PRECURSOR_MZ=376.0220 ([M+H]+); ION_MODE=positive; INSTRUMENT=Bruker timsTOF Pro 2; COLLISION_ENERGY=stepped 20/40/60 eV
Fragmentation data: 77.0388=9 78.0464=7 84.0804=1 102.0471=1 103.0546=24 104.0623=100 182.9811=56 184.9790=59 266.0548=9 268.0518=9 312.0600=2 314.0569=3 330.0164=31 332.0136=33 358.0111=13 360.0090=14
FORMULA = C14H18BrNO4S
GROUPS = carboxylic acid; sulfonamide; benzene ring; piperidine; aryl bromide
SMILES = O=C(O)C1CCCN(S(=O)(=O)CCc2ccccc2Br)C1
